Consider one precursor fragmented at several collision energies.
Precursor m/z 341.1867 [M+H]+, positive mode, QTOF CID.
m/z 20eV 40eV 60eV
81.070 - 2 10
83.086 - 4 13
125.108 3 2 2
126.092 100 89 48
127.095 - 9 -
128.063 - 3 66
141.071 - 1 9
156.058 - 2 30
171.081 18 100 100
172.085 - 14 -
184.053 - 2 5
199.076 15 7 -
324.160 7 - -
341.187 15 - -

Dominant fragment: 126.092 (C7H12NO+) at low energy, 171.081 (C12H11O+) at high energy.
{"fragments": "199.076 C13H11O2+; 171.081 C12H11O+; 156.058 C11H8O+; 128.063 C10H8+; 126.092 C7H12NO+; 83.086 C6H11+", "formula": "C20H24N2O3", "smiles": "COc1ccc2cccc(CC(=O)NC3CCCC(C(N)=O)C3)c2c1", "name": "3-[2-(7-methoxynaphthalen-1-yl)acetamido]cyclohexane-1-carboxamide"}
